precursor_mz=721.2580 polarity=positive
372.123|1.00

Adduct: [2M+Na]+
Theoretical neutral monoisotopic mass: 349.1339
So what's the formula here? C19H16FN5O
Which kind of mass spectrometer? Bruker timsTOF Pro 2
Collision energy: stepped 20/40/60 eV
Collision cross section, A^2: 270.6
